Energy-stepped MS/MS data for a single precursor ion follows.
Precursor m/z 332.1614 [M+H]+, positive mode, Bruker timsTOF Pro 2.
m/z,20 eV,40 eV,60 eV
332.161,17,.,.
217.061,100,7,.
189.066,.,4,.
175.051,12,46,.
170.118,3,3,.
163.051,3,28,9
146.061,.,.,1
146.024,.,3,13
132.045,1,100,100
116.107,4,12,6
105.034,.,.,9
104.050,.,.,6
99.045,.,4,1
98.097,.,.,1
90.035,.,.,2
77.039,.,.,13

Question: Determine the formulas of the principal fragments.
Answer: 217.061 C11H9N2O3+; 175.051 C9H7N2O2+; 163.051 C8H7N2O2+; 146.024 C8H4NO2+; 116.107 C6H14NO+; 77.039 C6H5+
Question: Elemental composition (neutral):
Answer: C17H21N3O4
Question: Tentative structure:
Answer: CCC1CN(C(=O)CCn2c(=O)[nH]c(=O)c3ccccc32)CCO1
